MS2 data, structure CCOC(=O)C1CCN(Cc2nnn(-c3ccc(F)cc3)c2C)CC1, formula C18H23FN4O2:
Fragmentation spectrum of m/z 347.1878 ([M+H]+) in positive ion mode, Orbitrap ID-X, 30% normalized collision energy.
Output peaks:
162.072; 999 / 170.118; 190 / 319.182; 77 / 347.188; 71 / 158.118; 63 / 136.056; 50 / 301.147; 36 / 291.151; 27 / 164.087; 22 / 156.102; 21
